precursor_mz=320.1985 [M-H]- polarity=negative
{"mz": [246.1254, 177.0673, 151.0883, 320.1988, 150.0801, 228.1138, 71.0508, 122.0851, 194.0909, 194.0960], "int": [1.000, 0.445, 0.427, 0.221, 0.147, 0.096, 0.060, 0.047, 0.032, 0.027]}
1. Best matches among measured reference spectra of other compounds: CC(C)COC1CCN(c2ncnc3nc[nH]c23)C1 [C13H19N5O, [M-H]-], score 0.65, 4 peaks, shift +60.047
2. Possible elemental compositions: C10H27N9OS (-0.5 ppm), C17H27N3O3 (+1.7 ppm), C16H32ClNO3 (-4.0 ppm); 15 CHNOPSFCl formulas within 10 ppm
3. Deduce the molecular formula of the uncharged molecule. C17H27N3O3
4. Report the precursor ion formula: C17H26N3O3-
5. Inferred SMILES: Cc1nc(C(C)C)[nH]c(=O)c1C(=O)N1CCC(OCC(C)C)C1
6. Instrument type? Bruker timsTOF Pro 2
7. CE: 40 eV
8. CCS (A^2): 186.9
